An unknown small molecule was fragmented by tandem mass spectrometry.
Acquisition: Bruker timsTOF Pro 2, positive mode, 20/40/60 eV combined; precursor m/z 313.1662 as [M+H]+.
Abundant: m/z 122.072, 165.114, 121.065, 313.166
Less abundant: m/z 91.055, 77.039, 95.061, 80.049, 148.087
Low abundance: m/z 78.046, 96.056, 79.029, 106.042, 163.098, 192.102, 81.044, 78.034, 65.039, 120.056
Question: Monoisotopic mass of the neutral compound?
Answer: 312.1586
Question: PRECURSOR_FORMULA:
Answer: C17H21N4O2+
Question: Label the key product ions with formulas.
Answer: 165.114 C8H13N4+, 122.072 C6H8N3+, 121.065 C8H9O+, 91.055 C7H7+, 77.039 C6H5+
Question: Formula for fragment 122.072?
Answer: C6H8N3+
Question: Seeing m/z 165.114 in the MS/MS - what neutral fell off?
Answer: C9H8O2
Question: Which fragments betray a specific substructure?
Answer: 91.055 = benzyl/tropylium, 77.039 = phenyl
Question: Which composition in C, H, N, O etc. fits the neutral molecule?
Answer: C17H20N4O2
Question: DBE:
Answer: 10
Question: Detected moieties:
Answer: amide, methoxy, aniline nitrogen, benzene ring, piperazine, pyrimidine
Question: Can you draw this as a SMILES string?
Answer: COc1cccc(CC(=O)N2CCN(c3ncccn3)CC2)c1
